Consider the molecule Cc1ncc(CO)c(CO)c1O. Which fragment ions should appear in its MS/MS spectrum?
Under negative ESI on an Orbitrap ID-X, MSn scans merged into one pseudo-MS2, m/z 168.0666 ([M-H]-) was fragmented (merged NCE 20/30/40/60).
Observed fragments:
107.037(10.4);108.045(36.5);121.053(10.0);122.061(100.0);138.055(25.2);150.055(57.3);166.050(12.4);168.066(13.3)
